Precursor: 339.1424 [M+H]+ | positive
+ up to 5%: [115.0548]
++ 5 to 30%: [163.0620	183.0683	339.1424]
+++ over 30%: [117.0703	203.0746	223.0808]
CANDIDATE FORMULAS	C16H17F3N4O (-1.0 ppm), C8H21F3N6O3S (+1.0 ppm), C11H23N4O6P (-1.2 ppm), C18H20F2O4 (+6.4 ppm); 58 CHNOPSFCl formulas within 10 ppm
FORMULA	C16H17F3N4O
FRAGMENTS	223.0808 C7H10F3N4O+, 203.0746 C7H9F2N4O+, 183.0683 C7H8FN4O+, 163.0620 C7H7N4O+, 117.0703 C9H9+
NAME	3-(2,3-dihydro-1H-inden-1-yl)-3-methyl-1-[1-methyl-3-(trifluoromethyl)-1H-pyrazol-4-yl]urea
SMILES	Cn1cc(NC(=O)N(C)C2CCc3ccccc32)c(C(F)(F)F)n1
INSTRUMENT	Bruker timsTOF Pro 2
COLLISION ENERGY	20 eV
CCS	170.0
